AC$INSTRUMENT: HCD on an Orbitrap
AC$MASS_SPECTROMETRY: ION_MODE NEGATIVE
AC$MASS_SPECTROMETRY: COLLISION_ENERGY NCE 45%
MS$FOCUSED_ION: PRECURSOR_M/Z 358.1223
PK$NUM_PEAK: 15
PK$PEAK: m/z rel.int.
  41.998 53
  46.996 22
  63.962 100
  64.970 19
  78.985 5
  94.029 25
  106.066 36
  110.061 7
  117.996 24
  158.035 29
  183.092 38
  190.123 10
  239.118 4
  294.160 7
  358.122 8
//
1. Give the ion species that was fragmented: [M-H]-
2. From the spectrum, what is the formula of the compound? C18H21N3O3S
3. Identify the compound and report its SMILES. CN(c1ccccc1)c1ccc(C(=O)NC2CCS(=O)(=O)CC2)cn1
